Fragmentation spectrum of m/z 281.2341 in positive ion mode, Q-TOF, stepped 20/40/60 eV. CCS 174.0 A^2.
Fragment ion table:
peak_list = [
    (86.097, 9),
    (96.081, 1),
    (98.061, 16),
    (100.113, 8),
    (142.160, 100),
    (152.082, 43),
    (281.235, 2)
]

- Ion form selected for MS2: [M+H]+
- Exact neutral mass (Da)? 280.2263
- Candidate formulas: C15H28N4O (+1.8 ppm), C12H29FN4O2 (-2.3 ppm), C8H25FN10 (+7.3 ppm)
- Best-fit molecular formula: C15H28N4O
- Which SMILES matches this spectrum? CC(C)CN(Cc1nnc(N2CCCC2)o1)CC(C)C
